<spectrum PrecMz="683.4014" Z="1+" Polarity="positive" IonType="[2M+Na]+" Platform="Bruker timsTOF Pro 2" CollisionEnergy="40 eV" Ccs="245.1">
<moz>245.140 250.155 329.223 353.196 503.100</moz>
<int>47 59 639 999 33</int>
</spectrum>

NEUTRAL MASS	330.2056
FORMULA	C18H26N4O2
FRAGMENTS	250.155 C13H20N3O2+, 245.140 C13H17N4O+
GROUPS	amide; methoxy; pyrazole
SMILES	c1ccn(C)c1C1CCCCCN1C(=O)c1ccn(CCOC)n1
